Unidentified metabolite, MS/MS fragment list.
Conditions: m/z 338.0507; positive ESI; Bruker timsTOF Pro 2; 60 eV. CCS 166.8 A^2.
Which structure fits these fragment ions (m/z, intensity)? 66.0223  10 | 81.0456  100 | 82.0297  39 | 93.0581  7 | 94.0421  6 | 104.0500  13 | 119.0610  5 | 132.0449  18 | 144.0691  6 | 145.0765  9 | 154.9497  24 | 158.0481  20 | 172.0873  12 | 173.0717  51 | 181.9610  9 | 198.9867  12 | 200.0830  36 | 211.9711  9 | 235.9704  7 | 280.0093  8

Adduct [M+H]+ -> M = 338.0507 - 1.0073 = 337.0434 Da
Elemental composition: C14H16BrN3O2, +2.5 ppm, RDBE 8.
Sub-formulas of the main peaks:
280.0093 C11H11BrN3O+, loss of C3H6O
200.0830 C11H10N3O+, loss of C3H7BrO
173.0717 C10H9N2O+, loss of C4H8BrNO
172.0873 C10H10N3+, loss of C4H7BrO2
154.9497 C6H4Br+, loss of C8H13N3O2
145.0765 C9H9N2+, loss of C5H8BrNO2
144.0691 C9H8N2+, loss of C5H9BrNO2
81.0456 C4H5N2+, loss of C10H12BrNO2
66.0223 C3H2N2+, loss of C11H15BrNO2
Substructures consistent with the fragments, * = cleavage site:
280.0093 *N(C)c1cc(Oc2ccccc2Br)ncn1
200.0830 *c1ccccc1Oc1cc(N(*)C)ncn1
173.0717 *c1cc(Oc2ccccc2*)ncn1
154.9497 *c1ccccc1Br
On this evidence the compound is (2R)-2-{[6-(2-bromophenoxy)pyrimidin-4-yl](methyl)amino}propan-1-ol (C14H16BrN3O2), SMILES CC(CO)N(C)c1cc(Oc2ccccc2Br)ncn1.
